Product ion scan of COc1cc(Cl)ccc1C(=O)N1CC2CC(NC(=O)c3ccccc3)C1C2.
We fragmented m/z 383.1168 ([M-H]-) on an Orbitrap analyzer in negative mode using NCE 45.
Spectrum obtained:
strong (>30%): 170.0007 [C7H5ClNO2-] 120.0449 [C7H6NO-] 41.9980 [CNO-]
medium (5-30%): 383.1151 [C21H20ClN2O3-] 241.0968 198.0915 [C13H12NO-]
